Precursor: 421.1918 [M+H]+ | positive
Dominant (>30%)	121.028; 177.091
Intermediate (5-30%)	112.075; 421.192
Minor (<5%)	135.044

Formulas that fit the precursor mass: C20H28N4O4S (+3.3 ppm), C16H34ClFN2O5S (-3.7 ppm), C17H32ClF3N2O2S (+4.8 ppm); 73 CHNOPSFCl formulas within 5 ppm. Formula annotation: C20H28N4O4S. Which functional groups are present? amide, sulfonamide, benzene ring, imidazole. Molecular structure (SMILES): CCCCOc1ccc(C(=O)N2CCCN(S(=O)(=O)c3cn(C)cn3)CC2)cc1. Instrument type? Orbitrap ID-X. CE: stepped or merged NCE 20/30/60.
